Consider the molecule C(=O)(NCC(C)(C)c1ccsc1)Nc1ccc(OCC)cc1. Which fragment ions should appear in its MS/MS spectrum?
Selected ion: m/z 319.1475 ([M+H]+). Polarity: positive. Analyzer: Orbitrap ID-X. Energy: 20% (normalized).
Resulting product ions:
+++ above 30% of base peak:
139.0575 [C8H11S+], 156.0841 [C8H14NS+], 319.1479 [C17H23N2O2S+]
++ 5-30%:
138.0913 [C8H12NO+], 181.0973 [C9H13N2O2+]
+ below 5%:
97.0106, 162.9738, 180.9843, 182.0637 [C9H12NOS+], 193.0972 [C10H13N2O2+]
